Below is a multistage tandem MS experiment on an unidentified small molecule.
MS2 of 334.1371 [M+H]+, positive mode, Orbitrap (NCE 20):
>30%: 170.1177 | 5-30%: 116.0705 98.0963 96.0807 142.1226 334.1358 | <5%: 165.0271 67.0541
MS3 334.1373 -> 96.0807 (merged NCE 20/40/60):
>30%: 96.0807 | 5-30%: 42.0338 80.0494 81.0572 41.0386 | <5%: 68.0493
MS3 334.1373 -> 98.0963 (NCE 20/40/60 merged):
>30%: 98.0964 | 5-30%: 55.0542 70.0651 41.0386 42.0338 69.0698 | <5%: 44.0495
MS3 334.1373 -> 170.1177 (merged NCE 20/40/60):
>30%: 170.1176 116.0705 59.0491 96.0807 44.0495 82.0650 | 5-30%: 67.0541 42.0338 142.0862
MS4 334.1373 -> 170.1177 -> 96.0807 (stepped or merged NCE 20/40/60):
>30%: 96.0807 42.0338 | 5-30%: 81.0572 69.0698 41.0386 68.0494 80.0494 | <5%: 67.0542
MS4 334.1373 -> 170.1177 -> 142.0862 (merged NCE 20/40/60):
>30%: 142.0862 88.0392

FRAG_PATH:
C14H19F3N3O3+ -(C8H9F3N2O3)-> C6H10N+
C14H19F3N3O3+ -(C8H7F3N2O3)-> C6H12N+
C14H19F3N3O3+ -(C5H3F3N2O)-> C9H16NO2+ -(C3H6O2)-> C6H10N+
C14H19F3N3O3+ -(C5H3F3N2O)-> C9H16NO2+ -(C2H4)-> C7H12NO2+
formula	C14H18F3N3O3
smiles	CCOCC(=O)N1CCC(Oc2nccc(C(F)(F)F)n2)CC1
